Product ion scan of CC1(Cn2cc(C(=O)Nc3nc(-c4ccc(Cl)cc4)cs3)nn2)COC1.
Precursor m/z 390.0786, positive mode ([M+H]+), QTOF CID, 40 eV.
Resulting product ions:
94.0657 (28), 96.0809 (10), 114.0916 (19), 134.0191 (21), 168.9887 (12), 183.9992 (11), 210.0021 (17), 211.0101 (66, C9H8ClN2S+), 220.9935 (12, C10H6ClN2S+), 223.0099 (100), 235.0098 (51), 236.9894 (97, C10H6ClN2OS+), 237.0246 (13), 251.0058 (15), 260.9891 (18), 262.0210 (24), 263.0046 (12), 275.0409 (13), 290.0155 (18), 302.0517 (12)
